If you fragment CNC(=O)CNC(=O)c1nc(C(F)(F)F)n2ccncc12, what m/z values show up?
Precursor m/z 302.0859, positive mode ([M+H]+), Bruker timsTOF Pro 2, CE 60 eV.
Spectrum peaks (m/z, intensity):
214.0224 1.000 <C8H3F3N3O+>; 187.0367 0.712; 186.0290 0.303 <C9H4N3O2+>; 168.0363 0.366 <C7H4F2N3+>; 166.0211 0.230 <C7H2F2N3+>; 159.0176 0.376; 130.0425 0.537; 92.0384 0.263
Ion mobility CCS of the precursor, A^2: 168.1
